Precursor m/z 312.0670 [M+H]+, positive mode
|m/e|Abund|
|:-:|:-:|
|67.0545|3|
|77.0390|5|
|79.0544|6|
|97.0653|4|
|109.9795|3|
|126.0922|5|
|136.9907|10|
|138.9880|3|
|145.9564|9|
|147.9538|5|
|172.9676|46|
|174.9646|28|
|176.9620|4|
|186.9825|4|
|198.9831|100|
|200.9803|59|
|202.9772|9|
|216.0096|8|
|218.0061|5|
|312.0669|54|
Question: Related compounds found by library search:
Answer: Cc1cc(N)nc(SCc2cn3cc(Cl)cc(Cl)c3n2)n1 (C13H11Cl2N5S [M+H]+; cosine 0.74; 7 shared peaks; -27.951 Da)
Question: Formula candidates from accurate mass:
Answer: C9H12ClF2N5O3 (+0.2 ppm), C14H15Cl2N3O (+1.6 ppm), C11H11FN5O3P (+4.4 ppm), C7H9ClF3N9 (-7.8 ppm); 66 CHNOPSFCl formulas within 10 ppm
Question: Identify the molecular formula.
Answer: C14H15Cl2N3O
Question: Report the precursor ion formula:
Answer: C14H16Cl2N3O+
Question: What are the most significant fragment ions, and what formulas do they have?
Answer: 216.0096 C8H8Cl2N3+, 198.9831 C8H5Cl2N2+, 126.0922 C7H12NO+, 79.0544 C6H7+, 77.0390 C6H5+
Question: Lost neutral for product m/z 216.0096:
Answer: C6H8O
Question: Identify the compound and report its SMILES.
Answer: OCC1C2CN(Cc3cn4cc(Cl)cc(Cl)c4n3)CC12
Question: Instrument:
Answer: Bruker timsTOF Pro 2
Question: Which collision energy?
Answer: stepped 20/40/60 eV
Question: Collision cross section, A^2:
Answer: 170.9
